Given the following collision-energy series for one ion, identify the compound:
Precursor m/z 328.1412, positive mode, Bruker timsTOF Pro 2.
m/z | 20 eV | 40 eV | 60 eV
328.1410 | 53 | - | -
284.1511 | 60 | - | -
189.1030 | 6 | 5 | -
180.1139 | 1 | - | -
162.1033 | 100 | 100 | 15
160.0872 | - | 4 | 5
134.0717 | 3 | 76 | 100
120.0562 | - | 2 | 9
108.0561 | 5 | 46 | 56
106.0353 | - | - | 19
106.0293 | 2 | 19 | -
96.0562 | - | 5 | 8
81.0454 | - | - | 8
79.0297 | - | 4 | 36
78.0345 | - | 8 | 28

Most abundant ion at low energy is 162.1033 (C9H12N3+); at high energy it is 134.0717 (C7H8N3+).
adduct: [M+H]+
fragments: 284.1511 C15H18N5O+; 162.1033 C9H12N3+; 134.0717 C7H8N3+; 108.0561 C5H6N3+; 106.0293 C6H4NO+; 79.0297 C4H3N2+; 78.0345 C5H4N+
formula: C16H17N5O3
smiles: O=C(NC1CCCN(c2ncccn2)C1)c1ccc(C(=O)O)nc1
